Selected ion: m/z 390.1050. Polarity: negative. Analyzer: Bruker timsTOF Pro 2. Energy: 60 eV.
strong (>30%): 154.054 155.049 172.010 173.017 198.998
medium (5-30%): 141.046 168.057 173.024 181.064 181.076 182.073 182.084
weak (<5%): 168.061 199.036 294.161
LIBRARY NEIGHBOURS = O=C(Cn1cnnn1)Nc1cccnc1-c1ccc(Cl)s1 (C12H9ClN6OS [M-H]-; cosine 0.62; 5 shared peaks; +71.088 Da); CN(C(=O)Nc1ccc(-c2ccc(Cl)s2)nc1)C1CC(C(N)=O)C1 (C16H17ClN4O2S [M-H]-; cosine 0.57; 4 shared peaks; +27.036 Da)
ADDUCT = [M-H]-
NEUTRAL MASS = 391.1121
CANDIDATE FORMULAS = C19H22ClN3O2S (+0.4 ppm), C24H19ClFNO (-4.2 ppm), C10H20F6N3O4P (+6.9 ppm), C10H19F2N5O9 (-7.2 ppm), C15H18ClN9S (+7.3 ppm); 139 CHNOPSFCl formulas within 10 ppm
FORMULA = C19H22ClN3O2S
FRAGMENTS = 198.998 C10H3N2OS-; 182.073 C11H8N3-; 173.017 C9H5N2S-; 172.010 C9H4N2S-; 168.057 C10H6N3-
GROUPS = urea, pyridine, pyrrolidine, thiophene, aryl chloride
SMILES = O=C(Nc1cccnc1-c1ccc(Cl)s1)N1CCC(C2CCOCC2)C1
